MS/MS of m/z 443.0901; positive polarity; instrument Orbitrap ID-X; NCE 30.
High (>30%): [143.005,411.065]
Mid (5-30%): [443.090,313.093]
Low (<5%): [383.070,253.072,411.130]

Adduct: [M+H]+
Candidate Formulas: C11H24FN2O11PS (+1.3 ppm), C16H17Cl2FN8O2 (-1.7 ppm), C10H17ClF5N8O2P (+1.7 ppm), C19H15ClF4N4O2 (+1.9 ppm), C21H16ClFN4O4 (-3.6 ppm); 172 CHNOPSFCl formulas within 5 ppm
Formula: C21H16ClFN4O4
Fragments: 411.065 C20H13ClFN4O3+; 383.070 C19H13ClFN4O2+; 313.093 C15H13N4O4+; 143.005 C7H5ClF+
Neutral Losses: CH4O (methanol) to 411.065
Smiles: COC(=O)c1cccc(-n2ccn3c(=O)n(Cc4c(F)cccc4Cl)nc3c2=O)c1C
